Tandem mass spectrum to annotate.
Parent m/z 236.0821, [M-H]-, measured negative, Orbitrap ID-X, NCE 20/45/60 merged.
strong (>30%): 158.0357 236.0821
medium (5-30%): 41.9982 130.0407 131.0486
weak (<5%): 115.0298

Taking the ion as [M-H]-, the neutral mass is 236.0821 + 1.0073 = 237.0894 Da.
Even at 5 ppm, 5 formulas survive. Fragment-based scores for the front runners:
C7H8FN9 +3.0 ppm, 23%
C14H11N3O -3.5 ppm, 100%
C6H13ClFN7 -4.7 ppm, 93%
m/z 41.9982 unexplained by C6H13ClFN7; explained by C14H11N3O as CNO-.
On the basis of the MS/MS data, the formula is C14H11N3O (-3.5 ppm; 11 rings and double bonds).
So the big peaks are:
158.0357 C8H4N3O-, loss of benzene (C6H6)
131.0486 C7H5N3-, loss of C7H5O
130.0407 C7H4N3-, loss of C7H6O
115.0298 C7H3N2-, loss of C7H7NO
41.9982 CNO-, loss of C13H10N2; cyanate
Cleaved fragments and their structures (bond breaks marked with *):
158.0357 *C(=O)Nc1cc2cc[nH]c2cn1
131.0486 *Nc1cc2cc[nH]c2cn1
130.0407 *Nc1cc2cc[nH]c2cn1
115.0298 *c1cc2cc[nH]c2cn1
Record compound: OAC1 [C14H11N3O] O=C(Nc1cc2cc[nH]c2cn1)c1ccccc1
